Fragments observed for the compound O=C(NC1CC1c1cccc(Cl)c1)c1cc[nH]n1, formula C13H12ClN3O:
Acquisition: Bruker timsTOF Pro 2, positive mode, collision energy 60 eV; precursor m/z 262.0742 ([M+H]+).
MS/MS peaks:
95.0244 / 100 [C4H3N2O+], 115.0546 / 45 [C9H7+], 116.0622 / 29 [C9H8+], 125.0159 / 10 [C7H6Cl+], 89.0387 / 6 [C7H5+], 149.0160 / 2 [C9H6Cl+]
